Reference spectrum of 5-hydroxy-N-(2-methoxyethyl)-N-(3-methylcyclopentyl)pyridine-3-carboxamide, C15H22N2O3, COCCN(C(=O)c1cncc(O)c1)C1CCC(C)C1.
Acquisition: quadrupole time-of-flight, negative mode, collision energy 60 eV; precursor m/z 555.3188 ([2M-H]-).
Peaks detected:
m/z 163.0508 : 4 C8H7N2O2-, 195.0775 : 7 C9H11N2O3-, 231.1140 : 2 C13H15N2O2-, 245.1298 : 19 C14H17N2O2-, 277.1565 : 100 C15H21N2O3-.
